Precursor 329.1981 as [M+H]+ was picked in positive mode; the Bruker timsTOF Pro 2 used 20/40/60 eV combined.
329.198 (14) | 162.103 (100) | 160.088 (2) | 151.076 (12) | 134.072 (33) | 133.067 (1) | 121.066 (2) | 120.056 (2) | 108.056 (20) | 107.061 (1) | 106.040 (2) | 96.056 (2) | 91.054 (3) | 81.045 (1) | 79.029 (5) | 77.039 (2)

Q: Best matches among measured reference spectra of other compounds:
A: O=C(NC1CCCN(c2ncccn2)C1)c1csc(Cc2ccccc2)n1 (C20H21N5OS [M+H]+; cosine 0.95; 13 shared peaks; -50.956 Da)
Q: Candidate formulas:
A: C18H24N4O2 (+2.7 ppm), C18H32OS2 (+4.2 ppm), C11H21FN10O (+7.4 ppm); 29 CHNOPSFCl formulas within 10 ppm
Q: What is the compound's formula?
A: C18H24N4O2
Q: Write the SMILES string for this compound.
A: COc1cc(CNC2CCCN(c3ncccn3)C2)cc(OC)c1
